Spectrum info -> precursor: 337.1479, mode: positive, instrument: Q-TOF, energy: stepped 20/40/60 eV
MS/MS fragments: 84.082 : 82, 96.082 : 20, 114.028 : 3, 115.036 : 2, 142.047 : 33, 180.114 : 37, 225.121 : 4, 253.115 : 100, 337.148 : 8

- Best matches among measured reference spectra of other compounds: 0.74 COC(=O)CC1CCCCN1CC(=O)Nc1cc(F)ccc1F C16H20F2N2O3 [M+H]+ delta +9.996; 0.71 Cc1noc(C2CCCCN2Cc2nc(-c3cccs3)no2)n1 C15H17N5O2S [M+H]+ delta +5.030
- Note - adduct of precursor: [M+H]+
- What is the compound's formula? C16H18F2N4O2
- Assign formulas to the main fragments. 253.115 C13H15F2N2O+, 225.121 C12H15F2N2+, 142.047 C7H6F2N+, 96.082 C6H10N+, 84.082 C5H10N+
- Assigned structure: Cc1noc(CN2CCCCC2C(=O)Nc2cc(F)cc(F)c2)n1
